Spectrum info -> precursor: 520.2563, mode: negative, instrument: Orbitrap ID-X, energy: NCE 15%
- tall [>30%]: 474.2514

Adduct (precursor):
[M+HCOO]-
Elemental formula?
C27H33N5O3
Tentative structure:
O=C(CN1CCCCCC1)Nc1cccc(NC(=O)C2CCN(c3nc4ccccc4o3)CC2)c1
